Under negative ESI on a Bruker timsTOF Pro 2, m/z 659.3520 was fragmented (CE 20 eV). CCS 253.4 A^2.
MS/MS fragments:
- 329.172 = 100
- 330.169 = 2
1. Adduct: [2M-H]-
2. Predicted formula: C16H22N6O2
3. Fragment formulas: 329.172 C16H21N6O2-
4. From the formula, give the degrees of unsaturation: 9
